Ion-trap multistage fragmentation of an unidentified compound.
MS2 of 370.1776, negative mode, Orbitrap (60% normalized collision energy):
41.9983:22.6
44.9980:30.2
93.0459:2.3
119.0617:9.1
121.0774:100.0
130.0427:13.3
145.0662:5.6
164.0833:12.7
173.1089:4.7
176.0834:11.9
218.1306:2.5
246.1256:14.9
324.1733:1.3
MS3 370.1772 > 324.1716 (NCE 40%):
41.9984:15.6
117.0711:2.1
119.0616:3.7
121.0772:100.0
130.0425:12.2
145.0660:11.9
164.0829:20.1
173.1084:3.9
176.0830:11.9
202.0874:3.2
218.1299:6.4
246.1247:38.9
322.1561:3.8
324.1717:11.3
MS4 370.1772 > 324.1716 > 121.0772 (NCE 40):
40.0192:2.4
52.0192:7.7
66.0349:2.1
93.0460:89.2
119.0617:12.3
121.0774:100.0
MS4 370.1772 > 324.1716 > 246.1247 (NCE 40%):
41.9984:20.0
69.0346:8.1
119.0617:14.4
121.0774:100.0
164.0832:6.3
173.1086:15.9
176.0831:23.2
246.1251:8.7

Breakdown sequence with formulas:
C20H24N3O4- -(CH2O2)-> C19H22N3O2- -(C12H13NO2)-> C7H9N2-
C20H24N3O4- -(CH2O2)-> C19H22N3O2- -(C6H6)-> C13H16N3O2-
PRECURSOR_TYPE:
[M+HCOO]-
Which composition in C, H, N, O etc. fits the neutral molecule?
C19H23N3O2
Q: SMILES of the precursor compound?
O=C(NCC1(C(O)c2ccccc2)CC1)c1n[nH]c2c1CCCC2
